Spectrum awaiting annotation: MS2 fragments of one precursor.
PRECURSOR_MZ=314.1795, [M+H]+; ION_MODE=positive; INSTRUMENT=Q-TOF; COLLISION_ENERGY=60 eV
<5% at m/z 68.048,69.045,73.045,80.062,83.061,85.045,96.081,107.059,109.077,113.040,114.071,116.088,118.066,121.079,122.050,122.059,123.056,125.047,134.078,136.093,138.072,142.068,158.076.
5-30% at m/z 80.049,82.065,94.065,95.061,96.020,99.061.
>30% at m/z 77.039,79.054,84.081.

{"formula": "C14H21F2N5O", "groups": "amide, secondary amine, piperidine", "smiles": "CC1CC(F)(F)CCN1C(=O)c1cnnn1C1CCNCC1"}
